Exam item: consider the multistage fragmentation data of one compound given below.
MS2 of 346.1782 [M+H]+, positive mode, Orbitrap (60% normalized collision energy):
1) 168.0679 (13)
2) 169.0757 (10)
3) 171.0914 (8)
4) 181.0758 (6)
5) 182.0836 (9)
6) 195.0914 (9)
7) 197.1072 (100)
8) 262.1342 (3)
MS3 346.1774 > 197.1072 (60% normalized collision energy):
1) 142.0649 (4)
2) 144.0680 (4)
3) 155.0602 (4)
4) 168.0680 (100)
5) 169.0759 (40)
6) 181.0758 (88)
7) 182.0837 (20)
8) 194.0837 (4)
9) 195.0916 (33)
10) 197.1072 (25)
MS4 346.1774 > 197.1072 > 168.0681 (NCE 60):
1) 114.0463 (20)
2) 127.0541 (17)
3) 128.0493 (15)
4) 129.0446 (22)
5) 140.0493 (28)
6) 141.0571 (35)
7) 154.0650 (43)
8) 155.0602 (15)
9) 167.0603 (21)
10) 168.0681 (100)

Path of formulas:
C19H20N7+ -(C6H7N5)-> C13H13N2+ -(C2H5)-> C11H8N2+
FORMULA	C19H19N7
SMILES	C1CN(c2cc(C)nc3ncnn23)CCC1c1ccc2cccnc2n1
